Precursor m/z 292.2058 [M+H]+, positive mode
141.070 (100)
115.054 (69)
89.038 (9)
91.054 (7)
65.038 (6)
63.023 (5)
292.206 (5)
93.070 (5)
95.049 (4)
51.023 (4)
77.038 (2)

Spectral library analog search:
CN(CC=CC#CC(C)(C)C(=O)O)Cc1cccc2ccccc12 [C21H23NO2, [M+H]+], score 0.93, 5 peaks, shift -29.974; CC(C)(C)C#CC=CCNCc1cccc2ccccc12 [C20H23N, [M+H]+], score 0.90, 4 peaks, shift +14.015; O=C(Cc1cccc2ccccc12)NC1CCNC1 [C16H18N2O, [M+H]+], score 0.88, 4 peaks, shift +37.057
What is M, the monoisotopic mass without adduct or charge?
291.1987
Formulas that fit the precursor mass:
C21H25N (-0.6 ppm), C11H23F2N7 (+0.8 ppm), C13H29N3O2S (+1.6 ppm), C18H26FNO (-4.5 ppm)
From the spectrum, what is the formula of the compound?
C21H25N
Any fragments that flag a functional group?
91.054 = benzyl/tropylium, 77.038 = phenyl
Can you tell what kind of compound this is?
Benzenoids > Naphthalenes
Structure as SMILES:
CN(CC=CC#CC(C)(C)C)Cc1cccc2ccccc12
So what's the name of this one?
terbinafine
Which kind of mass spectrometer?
Orbitrap ID-X, MSn scans merged into one pseudo-MS2
Collision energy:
merged NCE 20/30/40/60
